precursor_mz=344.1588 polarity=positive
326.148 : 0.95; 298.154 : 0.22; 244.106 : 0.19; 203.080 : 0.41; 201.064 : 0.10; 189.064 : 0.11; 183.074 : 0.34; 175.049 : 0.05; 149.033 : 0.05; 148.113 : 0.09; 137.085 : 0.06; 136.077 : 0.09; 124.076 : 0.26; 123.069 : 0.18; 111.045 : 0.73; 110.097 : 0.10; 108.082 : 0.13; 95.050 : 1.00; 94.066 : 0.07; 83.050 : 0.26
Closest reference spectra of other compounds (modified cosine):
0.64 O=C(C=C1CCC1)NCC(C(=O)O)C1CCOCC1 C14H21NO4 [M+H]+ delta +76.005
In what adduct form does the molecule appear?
[M+H]+
If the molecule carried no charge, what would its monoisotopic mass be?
343.1508
Neutral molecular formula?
C16H20F3N3O2
Elucidated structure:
CN(Cc1ccc(CO)o1)CC1CCc2nc(C(F)(F)F)cn2C1
Which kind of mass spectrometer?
Bruker timsTOF Pro 2
Energy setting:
40 eV
Collision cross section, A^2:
165.2
